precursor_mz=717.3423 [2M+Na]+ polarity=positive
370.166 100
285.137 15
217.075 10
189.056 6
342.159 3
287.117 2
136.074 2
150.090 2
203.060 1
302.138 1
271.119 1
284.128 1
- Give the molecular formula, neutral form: C17H22FN5O2
- Substructures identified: amide; alcohol; tertiary amine; benzene ring; piperidine; aryl fluoride
- Give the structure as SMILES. O=C(CN1CCCC(O)(Cn2ccnn2)C1)NCc1ccccc1F
- Instrument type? Bruker timsTOF Pro 2
- Which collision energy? 60 eV
- CCS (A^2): 252.0
